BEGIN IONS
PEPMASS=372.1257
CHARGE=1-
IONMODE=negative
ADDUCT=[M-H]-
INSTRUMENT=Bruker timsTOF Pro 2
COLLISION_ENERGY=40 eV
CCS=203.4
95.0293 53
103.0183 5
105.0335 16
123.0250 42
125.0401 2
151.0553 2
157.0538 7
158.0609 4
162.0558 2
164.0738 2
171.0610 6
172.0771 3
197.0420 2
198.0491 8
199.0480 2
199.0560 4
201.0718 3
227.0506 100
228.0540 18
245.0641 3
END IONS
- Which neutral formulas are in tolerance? C20H20FNO5 (+1.1 ppm), C15H23F4NO3S (-1.3 ppm), C13H28NO7PS (+1.5 ppm), C14H25ClFNO7 (+7.0 ppm); 94 CHNOPSFCl formulas within 10 ppm
- Formula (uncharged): C20H20FNO5
- Formula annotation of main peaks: 171.0610 C12H8F-, 123.0250 C7H4FO-, 105.0335 C7H5O-, 103.0183 C7H3O-, 95.0293 C6H4F-
- Identified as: 2-(4-{2-[(4-fluorophenyl)methoxy]benzoyl}morpholin-2-yl)acetic acid
- Proposed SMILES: O=C(O)CC1CN(C(=O)c2ccccc2OCc2ccc(F)cc2)CCO1
